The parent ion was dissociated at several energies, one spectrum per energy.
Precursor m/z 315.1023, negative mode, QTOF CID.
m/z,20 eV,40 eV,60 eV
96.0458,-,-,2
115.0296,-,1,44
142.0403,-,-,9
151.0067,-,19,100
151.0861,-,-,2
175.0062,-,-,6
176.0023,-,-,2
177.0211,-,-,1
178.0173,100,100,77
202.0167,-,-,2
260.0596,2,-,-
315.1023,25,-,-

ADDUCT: [M-H]-
FORMULA: C16H17ClN4O
SMILES: c1(NCc2c(CC)noc2CC)cnc2cc(Cl)ccc2n1
